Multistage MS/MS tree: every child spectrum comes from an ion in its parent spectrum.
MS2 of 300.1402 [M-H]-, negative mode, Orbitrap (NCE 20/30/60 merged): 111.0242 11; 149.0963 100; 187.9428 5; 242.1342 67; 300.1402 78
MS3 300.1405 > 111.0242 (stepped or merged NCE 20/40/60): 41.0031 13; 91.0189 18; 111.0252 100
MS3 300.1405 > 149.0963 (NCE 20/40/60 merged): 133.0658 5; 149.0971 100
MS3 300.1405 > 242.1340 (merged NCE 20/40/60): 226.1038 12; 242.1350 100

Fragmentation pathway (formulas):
C18H19FNO2- -(C8H6FNO)-> C10H13O-
C18H19FNO2- -(C2H2O2)-> C16H17FN-
formula: C18H20FNO2
smiles: CC(C)(C)c1ccc(COC(=O)Nc2ccc(F)cc2)cc1
name: 4-tert-butylbenzyl 4-fluorophenylcarbamate
